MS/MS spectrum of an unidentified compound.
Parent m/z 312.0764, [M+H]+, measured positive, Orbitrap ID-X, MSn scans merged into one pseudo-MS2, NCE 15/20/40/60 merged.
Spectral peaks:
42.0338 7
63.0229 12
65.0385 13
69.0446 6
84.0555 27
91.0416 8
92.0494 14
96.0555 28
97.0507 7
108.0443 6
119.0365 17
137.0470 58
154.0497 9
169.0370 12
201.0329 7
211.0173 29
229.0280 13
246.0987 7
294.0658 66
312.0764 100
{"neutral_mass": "311.0688", "precursor_ion": "C11H14N5O4S+", "fragments": "294.0658 C11H12N5O3S+, 211.0173 C8H7N2O3S+, 137.0470 C7H7NO2+", "neutral_losses": "H2O (water) to 294.0658", "formula": "C11H13N5O4S", "rdbe": "8", "groups": "carboxylic acid, sulfonamide, pyridine", "smiles": "Cc1ncc(S(=O)(=O)NCc2nncn2C)cc1C(=O)O"}
